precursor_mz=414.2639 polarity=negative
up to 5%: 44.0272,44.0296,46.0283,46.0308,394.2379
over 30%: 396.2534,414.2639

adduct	[M-H]-
neutral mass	415.2723
formula	C25H37NO4
precursor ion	C25H36NO4-
fragments	396.2534 C25H34NO3-
name	salmeterol
smiles	OCc1cc(C(O)CNCCCCCCOCCCCc2ccccc2)ccc1O
instrument	Orbitrap ID-X
collision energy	20% (normalized)
